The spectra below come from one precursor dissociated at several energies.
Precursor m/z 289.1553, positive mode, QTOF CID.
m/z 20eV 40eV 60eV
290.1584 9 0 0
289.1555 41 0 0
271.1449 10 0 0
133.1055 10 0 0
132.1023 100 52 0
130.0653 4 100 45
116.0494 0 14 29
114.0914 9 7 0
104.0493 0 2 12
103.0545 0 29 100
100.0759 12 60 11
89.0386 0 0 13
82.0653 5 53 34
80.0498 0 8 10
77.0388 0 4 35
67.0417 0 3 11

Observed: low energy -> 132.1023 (C6H14NO2+) base peak; high energy -> 103.0545 (C8H7+) base peak.
adduct: [M+H]+
formula: C16H20N2O3
smiles: C(CC(=O)N1CC(OC)CC1CO)c1ccc(C#N)cc1
